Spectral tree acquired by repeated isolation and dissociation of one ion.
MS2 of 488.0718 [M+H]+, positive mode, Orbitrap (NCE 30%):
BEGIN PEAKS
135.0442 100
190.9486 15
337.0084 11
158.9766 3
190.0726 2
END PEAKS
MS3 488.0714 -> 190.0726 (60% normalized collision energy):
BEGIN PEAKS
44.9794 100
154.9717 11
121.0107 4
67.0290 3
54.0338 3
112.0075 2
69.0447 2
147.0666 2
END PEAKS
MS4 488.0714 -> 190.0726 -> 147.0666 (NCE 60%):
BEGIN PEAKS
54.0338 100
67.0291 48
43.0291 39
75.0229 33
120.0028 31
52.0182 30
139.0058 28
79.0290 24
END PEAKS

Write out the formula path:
C22H20Cl2N5O2S+ -(C14H12Cl2OS)-> C8H8N5O+ -(CHNO)-> C7H7N4+
Which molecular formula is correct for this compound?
C22H19Cl2N5O2S
Q: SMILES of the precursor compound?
O=C(NCCc1nnc2ccc(SCc3ccc(Cl)cc3Cl)nn12)c1ccc(OC)cc1
